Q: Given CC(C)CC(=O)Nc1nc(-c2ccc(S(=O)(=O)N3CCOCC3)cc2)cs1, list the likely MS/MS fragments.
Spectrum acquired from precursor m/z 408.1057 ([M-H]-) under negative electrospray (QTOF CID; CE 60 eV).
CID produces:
258.085 88
189.013 34
174.027 96
173.017 16 C9H5N2S-
159.003 6
158.007 10 C9H4NS-
125.072 100
